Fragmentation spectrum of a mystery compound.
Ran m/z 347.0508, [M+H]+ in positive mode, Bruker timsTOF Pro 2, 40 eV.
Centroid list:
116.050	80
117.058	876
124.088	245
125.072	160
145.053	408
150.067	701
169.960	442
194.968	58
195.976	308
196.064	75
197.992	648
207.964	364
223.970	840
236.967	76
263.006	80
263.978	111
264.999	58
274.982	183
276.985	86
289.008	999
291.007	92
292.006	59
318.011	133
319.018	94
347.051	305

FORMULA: C15H15BrN4O
SMILES: CCc1ncc(NC(=O)c2cc(Br)cnc2C2CC2)cn1
